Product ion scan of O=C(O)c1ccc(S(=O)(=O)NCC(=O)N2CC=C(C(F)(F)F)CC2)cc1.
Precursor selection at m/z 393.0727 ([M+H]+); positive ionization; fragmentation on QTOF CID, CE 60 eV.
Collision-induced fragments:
Product m/z	norm. int.	Annotation
65.040	19
75.024	7
93.034	20
103.019	10
115.036	18
121.029	100
149.035	28
152.069	9	C6H9F3N+
Ion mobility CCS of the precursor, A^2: 191.0
